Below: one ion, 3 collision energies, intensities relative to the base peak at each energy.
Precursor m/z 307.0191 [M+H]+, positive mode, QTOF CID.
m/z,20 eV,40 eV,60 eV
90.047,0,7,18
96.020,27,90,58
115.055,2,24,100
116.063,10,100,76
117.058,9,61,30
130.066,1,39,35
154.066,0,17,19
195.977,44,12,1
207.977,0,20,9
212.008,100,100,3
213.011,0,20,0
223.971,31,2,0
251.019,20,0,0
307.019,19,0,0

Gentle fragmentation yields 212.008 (C9H11BrN+) as the main ion, while stronger fragmentation makes 115.055 (C9H7+) the main ion.
Interpreted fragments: 223.971 C9H7BrNO+, 212.008 C9H11BrN+, 207.977 C9H7BrN+, 195.977 C8H7BrN+, 130.066 C9H8N+, 116.063 C9H8+, 115.055 C9H7+, 96.020 C3H2N3O+. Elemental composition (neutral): C12H11BrN4O. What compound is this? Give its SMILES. O=C(NC1(c2cccc(Br)c2)CC1)c1c[nH]nn1. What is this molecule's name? N-[1-(3-bromophenyl)cyclopropyl]-1H-1,2,3-triazole-4-carboxamide.
